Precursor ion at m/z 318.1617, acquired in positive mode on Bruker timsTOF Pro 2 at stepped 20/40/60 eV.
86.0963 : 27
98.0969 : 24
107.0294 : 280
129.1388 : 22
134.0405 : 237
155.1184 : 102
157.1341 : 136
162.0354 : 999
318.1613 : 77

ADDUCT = [M+H]+
FORMULA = C17H20FN3O2
FRAGMENTS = 162.0354 C9H5FNO+, 157.1341 C8H17N2O+, 134.0405 C8H5FN+
SMILES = C1(=O)CN(C(=O)c2cc3c(F)cccc3[nH]2)CCCN1CCC
